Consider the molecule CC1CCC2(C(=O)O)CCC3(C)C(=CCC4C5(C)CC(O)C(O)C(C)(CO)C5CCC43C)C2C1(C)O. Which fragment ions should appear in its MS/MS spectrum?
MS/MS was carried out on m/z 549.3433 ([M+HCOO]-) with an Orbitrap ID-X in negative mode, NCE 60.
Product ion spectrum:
71.0498: 57
409.3090: 49
443.3143: 43
453.2997: 100
485.3258: 98
